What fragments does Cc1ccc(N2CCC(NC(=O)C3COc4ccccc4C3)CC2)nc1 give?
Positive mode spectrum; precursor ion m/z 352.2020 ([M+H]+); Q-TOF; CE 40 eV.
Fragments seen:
 m/z (Th) INTENSITY annotation
 352.2027        65 C21H26N3O2+
 175.1235       443 C11H15N2+
 173.1079        32 C11H13N2+
 147.0922       137  C9H11N2+
 133.0664       115    C9H9O+
 121.0765       999   C7H9N2+
 105.0706        77     C8H9+
  92.0501        37    C6H6N+
CCS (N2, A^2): 178.1
